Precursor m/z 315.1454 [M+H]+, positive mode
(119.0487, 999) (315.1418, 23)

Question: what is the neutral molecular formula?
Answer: C16H18N4O3
Question: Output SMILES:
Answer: COCCNC(=O)c1nccnc1NC(=O)c1ccc(C)cc1
Question: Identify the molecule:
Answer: N-(2-METHOXYETHYL)-3-(4-METHYLBENZAMIDO)PYRAZINE-2-CARBOXAMIDE
Question: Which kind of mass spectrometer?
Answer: Orbitrap ID-X
Question: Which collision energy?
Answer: NCE 20%
